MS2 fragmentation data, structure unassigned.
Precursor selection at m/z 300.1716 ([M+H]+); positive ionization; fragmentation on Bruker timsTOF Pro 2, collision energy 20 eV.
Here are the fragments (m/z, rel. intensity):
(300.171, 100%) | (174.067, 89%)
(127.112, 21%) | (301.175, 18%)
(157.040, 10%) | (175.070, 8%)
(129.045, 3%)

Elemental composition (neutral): C17H21N3O2
What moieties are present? amide; pyridine
Translate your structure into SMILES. CC(C)(NC(=O)c1nccc2cccnc12)C1CCCCO1
